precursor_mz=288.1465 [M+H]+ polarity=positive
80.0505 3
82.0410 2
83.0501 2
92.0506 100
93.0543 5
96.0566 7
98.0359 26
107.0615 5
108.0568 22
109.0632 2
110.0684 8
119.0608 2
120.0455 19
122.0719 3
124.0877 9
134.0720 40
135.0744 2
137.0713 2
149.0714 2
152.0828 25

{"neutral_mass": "287.1382", "formula": "C14H17N5O2", "smiles": "Cc1cccnc1C(=O)NCC1CCC(c2ncn[nH]2)O1", "instrument": "Bruker timsTOF Pro 2", "collision_energy": "40 eV"}
